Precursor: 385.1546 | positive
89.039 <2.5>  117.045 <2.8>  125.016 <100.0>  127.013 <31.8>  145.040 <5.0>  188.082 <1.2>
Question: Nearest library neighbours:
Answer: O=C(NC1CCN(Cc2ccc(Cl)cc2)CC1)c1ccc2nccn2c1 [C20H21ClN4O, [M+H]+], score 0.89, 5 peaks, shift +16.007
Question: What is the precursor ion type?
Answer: [M+H]+
Question: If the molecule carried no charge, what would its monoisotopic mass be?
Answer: 384.1465
Question: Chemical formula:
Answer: C19H21ClN6O
Question: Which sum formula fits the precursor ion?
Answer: C19H22ClN6O+
Question: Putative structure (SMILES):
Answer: CN(C)CCN(Cc1ccc(Cl)cc1)C(=O)c1cccc(-n2cnnn2)c1
Question: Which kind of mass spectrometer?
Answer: Bruker timsTOF Pro 2
Question: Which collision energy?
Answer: 40 eV
Question: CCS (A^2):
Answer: 198.6
